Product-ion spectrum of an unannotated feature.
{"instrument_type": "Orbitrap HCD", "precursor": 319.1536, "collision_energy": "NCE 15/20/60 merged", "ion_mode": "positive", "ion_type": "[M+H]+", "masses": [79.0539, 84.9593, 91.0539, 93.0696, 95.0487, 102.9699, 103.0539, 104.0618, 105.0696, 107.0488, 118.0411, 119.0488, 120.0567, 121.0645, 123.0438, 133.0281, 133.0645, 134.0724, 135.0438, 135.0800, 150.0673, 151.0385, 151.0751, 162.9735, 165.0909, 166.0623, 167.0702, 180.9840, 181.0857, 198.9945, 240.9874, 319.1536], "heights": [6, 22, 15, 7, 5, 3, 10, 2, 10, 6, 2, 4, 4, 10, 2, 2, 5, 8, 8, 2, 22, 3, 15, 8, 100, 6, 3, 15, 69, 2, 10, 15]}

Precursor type [M+H]+; M(neutral) = 319.1536 - 1.0073 = 318.1463 Da.
Within 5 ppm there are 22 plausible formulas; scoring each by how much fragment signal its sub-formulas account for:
C16H24F2O2S -0.6 ppm, 84%
C18H22O5 -1.3 ppm, 84%
C12H23N4O4P +2.0 ppm, 84%
Coverage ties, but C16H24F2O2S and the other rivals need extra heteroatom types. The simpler C18H22O5 is right (-1.3 ppm; RDBE 8).
Sub-formulas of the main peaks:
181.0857 C10H13O3+, loss of C8H10O2
165.0909 C10H13O2+, loss of C8H10O3
151.0751 C9H11O2+, loss of C9H12O3
150.0673 C9H10O2+, loss of C9H13O3
135.0438 C8H7O2+, loss of C10H16O3
121.0645 C8H9O+, loss of C10H14O4; methoxybenzyl
105.0696 C8H9+, loss of C10H14O5
103.0539 C8H7+, loss of C10H16O5
91.0539 C7H7+, loss of C11H16O5; benzyl/tropylium
Substructure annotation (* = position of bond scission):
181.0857 *CCc1cc(OC)c(O)c(OC)c1
165.0909 *CCc1ccc(OC)c(OC)c1
151.0751 *Cc1ccc(OC)c(OC)c1
150.0673 *Cc1ccc(OC)c(OC)c1
Answer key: Chrysotoxine (C18H22O5); SMILES COc1ccc(CCc2cc(OC)c(O)c(OC)c2)cc1OC
Compound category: Phenylpropanoids and polyketides > Stilbenes
Which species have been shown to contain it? Dendrobium nobile, Dendrobium chryseum and 2 more
